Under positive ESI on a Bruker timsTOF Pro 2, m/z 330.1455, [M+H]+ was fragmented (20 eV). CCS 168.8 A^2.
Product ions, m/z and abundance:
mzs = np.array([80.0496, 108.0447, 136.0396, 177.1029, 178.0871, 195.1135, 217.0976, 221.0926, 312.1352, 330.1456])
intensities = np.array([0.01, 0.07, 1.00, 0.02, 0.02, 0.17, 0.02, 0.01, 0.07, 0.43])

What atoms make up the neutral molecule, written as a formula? C17H19N3O4. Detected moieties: amide; methoxy; pyridine. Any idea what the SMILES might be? COc1ccc(C2OCCC2NC(=O)Cn2ccccc2=O)cn1.
